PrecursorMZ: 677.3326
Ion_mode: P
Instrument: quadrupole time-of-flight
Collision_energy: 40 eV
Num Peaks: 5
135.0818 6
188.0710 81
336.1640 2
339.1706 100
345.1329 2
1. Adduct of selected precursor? [2M+H]+
2. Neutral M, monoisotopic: 338.1630
3. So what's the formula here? C20H22N2O3
4. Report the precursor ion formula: C40H45N4O6+
5. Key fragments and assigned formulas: 339.1706 C20H23N2O3+, 188.0710 C11H10NO2+, 135.0818 C9H11O+
6. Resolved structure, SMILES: COc1ccc(CCNC(=O)c2ccc3c(c2)CCN3C(C)=O)cc1
